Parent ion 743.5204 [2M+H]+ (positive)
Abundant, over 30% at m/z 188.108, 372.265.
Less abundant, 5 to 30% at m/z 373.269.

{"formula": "C22H33N3O2", "precursor_ion": "C44H67N6O4+", "fragments": "372.265 C22H34N3O2+, 188.108 C12H14NO+", "rdbe": "8", "groups": "amide, tertiary amine, aniline nitrogen, benzene ring, piperidine, piperazine", "smiles": "O=C(c1ccc(N2CCCCC2)cc1)N1CCN(CC2CCOCC2)CC1", "instrument": "Bruker timsTOF Pro 2", "collision_energy": "stepped 20/40/60 eV", "ccs": "289.0"}
